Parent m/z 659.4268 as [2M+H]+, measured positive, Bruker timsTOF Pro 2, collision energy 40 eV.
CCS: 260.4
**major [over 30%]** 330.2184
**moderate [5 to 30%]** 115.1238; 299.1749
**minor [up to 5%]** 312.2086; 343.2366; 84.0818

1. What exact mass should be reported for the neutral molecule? 329.2103
2. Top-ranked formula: C19H27N3O2
3. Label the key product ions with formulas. 330.2184 C19H28N3O2+, 299.1749 C18H23N2O2+, 115.1238 C6H15N2+
4. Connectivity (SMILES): CNCC1CCCN1C(=O)C1CCN(c2ccc(C)c(C)c2)C1=O
